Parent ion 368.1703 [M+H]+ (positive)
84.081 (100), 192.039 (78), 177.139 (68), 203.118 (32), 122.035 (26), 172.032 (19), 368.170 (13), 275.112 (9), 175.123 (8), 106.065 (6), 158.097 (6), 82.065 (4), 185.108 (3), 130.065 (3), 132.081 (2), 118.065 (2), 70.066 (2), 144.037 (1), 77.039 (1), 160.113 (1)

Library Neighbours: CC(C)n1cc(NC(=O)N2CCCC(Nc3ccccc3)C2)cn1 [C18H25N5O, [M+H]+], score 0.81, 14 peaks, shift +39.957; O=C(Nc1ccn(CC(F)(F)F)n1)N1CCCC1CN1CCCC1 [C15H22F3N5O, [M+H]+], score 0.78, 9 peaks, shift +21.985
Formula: C17H20F3N5O
Fragments: 275.112 C11H14F3N4O+; 203.118 C12H15N2O+; 192.039 C6H5F3N3O+; 175.123 C11H15N2+; 172.032 C6H4F2N3O+; 122.035 C5H4N3O+; 106.065 C7H8N+; 84.081 C5H10N+
Smiles: O=C(Nc1ccn(CC(F)(F)F)n1)N1CCCC(Nc2ccccc2)C1
Name: 3-(phenylamino)-N-[1-(2,2,2-trifluoroethyl)-1H-pyrazol-3-yl]piperidine-1-carboxamide
Instrument: Bruker timsTOF Pro 2
Collision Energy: stepped 20/40/60 eV
Ccs: 178.6
